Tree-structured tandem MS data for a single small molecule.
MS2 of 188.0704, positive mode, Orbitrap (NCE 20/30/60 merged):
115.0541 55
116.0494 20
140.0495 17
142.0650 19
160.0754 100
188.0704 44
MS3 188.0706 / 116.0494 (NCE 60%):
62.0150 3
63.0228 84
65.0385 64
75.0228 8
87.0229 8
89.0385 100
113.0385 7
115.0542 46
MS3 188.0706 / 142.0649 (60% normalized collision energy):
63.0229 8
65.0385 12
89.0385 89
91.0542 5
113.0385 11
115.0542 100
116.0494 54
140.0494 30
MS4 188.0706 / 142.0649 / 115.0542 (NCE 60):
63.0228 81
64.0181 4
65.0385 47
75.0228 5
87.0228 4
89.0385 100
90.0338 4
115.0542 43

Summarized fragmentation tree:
C11H10NO2+, minus CH2O2 gives C10H8N+, minus CHN gives C9H7+
ADDUCT	[M+H]+
FORMULA	C11H9NO2
CLASS	Organoheterocyclic compounds > Quinolines and derivatives
SMILES	Cc1cc(C(=O)O)nc2ccccc12
